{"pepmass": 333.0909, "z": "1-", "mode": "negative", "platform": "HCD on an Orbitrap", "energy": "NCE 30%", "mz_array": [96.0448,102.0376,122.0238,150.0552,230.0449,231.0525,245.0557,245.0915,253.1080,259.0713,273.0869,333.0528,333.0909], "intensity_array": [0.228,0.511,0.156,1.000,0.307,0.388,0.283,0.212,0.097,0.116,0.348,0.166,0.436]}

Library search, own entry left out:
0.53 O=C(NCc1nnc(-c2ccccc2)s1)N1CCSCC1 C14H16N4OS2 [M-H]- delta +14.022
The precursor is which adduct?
[M-H]-
Formulas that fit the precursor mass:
C9H12F6N6O (+1.5 ppm), C16H18N2O4S (-1.7 ppm), C15H16FN4O2P (-3.9 ppm), C12H11F5N6 (+4.9 ppm); 45 CHNOPSFCl formulas within 5 ppm
Best-fit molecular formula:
C16H18N2O4S
Peak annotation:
231.0525 C12H9NO4-; 150.0552 C8H8NO2-; 102.0376 C4H8NS-
Annotation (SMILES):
COC(=O)c1ccc(N2C(=O)CC(N3CCSCC3)C2=O)cc1
